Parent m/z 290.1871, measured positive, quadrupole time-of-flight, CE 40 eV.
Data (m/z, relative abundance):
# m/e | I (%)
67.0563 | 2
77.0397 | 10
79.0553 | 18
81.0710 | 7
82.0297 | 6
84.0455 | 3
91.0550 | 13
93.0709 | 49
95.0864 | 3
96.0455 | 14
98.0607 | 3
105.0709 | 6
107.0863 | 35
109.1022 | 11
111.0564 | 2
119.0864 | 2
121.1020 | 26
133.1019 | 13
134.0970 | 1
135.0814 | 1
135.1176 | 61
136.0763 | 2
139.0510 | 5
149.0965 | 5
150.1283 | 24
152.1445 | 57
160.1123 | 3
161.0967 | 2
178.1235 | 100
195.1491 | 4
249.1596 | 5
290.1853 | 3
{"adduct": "[M+H]+", "fragments": "178.1235 C11H16NO+, 152.1445 C10H18N+, 135.1176 C10H15+, 107.0863 C8H11+, 93.0709 C7H9+", "formula": "C16H23N3O2", "rdbe": "7", "smiles": "Cc1cc(CNC(=O)N2CC3C4CCC(CC4)C3C2)on1", "name": "N-[(3-methyl-1,2-oxazol-5-yl)methyl]-4-azatricyclo[5.2.2.0,2,6]undecane-4-carboxamide"}
